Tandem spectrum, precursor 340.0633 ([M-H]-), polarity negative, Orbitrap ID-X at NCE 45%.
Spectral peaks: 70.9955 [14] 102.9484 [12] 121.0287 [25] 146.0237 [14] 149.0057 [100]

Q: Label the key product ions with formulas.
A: 149.0057 C8H5OS-, 146.0237 C8H4NO2-, 121.0287 C7H5O2-
Q: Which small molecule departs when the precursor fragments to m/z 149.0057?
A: C10H9NO3
Q: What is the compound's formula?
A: C18H15NO4S
Q: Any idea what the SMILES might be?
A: COC(=O)c1ccc(C(=O)NCc2cc(-c3ccoc3)cs2)cc1
